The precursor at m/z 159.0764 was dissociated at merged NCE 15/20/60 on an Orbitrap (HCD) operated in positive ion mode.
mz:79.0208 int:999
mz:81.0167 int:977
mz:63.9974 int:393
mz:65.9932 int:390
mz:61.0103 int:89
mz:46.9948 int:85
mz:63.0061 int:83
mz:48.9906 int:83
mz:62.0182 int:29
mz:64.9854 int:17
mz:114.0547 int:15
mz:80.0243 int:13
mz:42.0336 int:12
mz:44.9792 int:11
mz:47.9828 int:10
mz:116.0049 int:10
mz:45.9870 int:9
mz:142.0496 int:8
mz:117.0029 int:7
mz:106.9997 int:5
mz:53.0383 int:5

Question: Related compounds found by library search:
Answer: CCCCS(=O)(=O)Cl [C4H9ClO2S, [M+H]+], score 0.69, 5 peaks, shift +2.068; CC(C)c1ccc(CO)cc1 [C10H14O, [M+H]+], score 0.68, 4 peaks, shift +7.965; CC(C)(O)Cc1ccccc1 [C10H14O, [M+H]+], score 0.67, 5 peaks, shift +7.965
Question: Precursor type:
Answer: [M+H]+
Question: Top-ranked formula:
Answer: C6H10N2O3
Question: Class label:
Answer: Carboxylic acids and derivatives / Amino acids, peptides, and analogues
Question: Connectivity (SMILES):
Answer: NC(=O)CN1CC(O)CC1=O
Question: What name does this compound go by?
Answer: oxiracetam
